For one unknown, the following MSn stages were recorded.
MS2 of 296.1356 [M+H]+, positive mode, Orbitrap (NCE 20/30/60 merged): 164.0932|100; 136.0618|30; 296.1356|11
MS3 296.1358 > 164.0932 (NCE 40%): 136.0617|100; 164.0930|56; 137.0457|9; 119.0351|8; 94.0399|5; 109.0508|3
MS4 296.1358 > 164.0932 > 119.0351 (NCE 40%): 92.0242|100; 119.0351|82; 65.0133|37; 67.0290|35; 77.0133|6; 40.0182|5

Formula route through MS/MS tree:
C12H18N5O4+ -(C5H8O4)-> C7H10N5+ -(C2H7N)-> C5H3N4+
Which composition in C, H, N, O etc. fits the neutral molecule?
C12H17N5O4
Write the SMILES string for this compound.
CCNc1ncnc2c1ncn2C1OC(CO)C(O)C1O
Chemical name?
n6-ethyladenosine
